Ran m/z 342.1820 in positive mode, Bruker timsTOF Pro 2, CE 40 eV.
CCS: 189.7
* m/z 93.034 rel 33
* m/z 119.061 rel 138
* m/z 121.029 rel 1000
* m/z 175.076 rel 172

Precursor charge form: [M+H]+
Exact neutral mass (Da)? 341.1739
Neutral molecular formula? C19H23N3O3
Any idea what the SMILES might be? COC1CC(c2ncc[nH]2)N(C(=O)c2ccc(OC3CCC3)cc2)C1
Identified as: 2-[(4R)-1-(4-cyclobutoxybenzoyl)-4-methoxypyrrolidin-2-yl]-1H-imidazole
